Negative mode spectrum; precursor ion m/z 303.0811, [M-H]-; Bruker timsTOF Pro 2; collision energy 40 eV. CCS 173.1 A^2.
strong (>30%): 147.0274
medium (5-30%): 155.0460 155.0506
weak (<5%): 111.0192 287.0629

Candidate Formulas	C15H16N2O3S (+0.7 ppm), C13H18F2N2S2 (+1.4 ppm), C13H18FO5P (+2.6 ppm); 60 CHNOPSFCl formulas within 10 ppm
Formula	C15H16N2O3S
Rdbe	9
Smiles	Cc1ccc2sc(C(=O)N3CCOCC3C(N)=O)cc2c1
